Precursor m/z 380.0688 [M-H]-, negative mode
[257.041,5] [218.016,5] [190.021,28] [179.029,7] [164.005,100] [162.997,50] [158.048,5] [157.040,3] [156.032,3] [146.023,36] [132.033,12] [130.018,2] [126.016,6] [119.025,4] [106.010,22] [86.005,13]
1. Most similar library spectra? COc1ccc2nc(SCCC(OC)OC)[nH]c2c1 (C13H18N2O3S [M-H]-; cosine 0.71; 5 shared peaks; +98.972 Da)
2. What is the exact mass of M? 381.0759
3. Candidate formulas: C17H14F3N3O2S (+0.5 ppm), C12H12FN9O3S (-1.9 ppm), C14H15F4N3O3S (-2.5 ppm), C14H21ClFN3O2S2 (+3.4 ppm), C12H9F2N9O4 (+4.0 ppm); 154 CHNOPSFCl formulas within 10 ppm
4. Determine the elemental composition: C17H14F3N3O2S
5. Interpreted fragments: 164.005 C7H4N2OS-, 162.997 C7H3N2OS-, 146.023 C6H3F3N-, 132.033 C7H4N2O-, 106.010 C6HFN-
6. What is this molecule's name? 2-[(6-methoxy-1H-1,3-benzodiazol-2-yl)sulfanyl]-N-(2,3,4-trifluorophenyl)propanamide
7. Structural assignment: n1c(SC(C)C(=O)Nc2ccc(F)c(F)c2F)[nH]c2cc(OC)ccc12
8. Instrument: Bruker timsTOF Pro 2
9. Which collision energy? 60 eV
10. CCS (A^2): 183.6
